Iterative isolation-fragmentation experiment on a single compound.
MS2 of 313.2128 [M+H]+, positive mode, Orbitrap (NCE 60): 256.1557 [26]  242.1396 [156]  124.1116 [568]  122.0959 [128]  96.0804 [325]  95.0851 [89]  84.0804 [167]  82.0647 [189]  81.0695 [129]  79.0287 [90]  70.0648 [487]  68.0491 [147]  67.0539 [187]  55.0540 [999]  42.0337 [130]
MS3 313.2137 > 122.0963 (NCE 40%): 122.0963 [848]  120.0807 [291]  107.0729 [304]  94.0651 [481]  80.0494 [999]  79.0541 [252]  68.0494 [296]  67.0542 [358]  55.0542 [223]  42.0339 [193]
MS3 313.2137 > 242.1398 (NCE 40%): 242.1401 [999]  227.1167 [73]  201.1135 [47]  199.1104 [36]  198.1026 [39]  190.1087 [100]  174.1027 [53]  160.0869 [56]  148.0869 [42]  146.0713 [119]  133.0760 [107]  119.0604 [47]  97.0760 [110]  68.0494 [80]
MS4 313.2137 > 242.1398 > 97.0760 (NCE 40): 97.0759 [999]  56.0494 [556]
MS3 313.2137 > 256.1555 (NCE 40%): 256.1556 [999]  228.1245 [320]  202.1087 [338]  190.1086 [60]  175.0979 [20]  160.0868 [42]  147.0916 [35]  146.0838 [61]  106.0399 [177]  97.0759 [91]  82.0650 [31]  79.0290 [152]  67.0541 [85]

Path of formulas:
C17H25N6+ -(C9H13N5)-> C8H12N+
C17H25N6+ -(C4H9N)-> C13H16N5+ -(C8H7N3)-> C5H9N2+
C17H25N6+ -(C3H7N)-> C14H18N5+
Q: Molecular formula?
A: C17H24N6
Q: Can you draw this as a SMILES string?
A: Cc1cc(C)n(-c2ccc(NC3CCN(C4CC4)CC3)nn2)n1
Q: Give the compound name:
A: N-(1-cyclopropylpiperidin-4-yl)-6-(3,5-dimethyl-1H-pyrazol-1-yl)pyridazin-3-amine
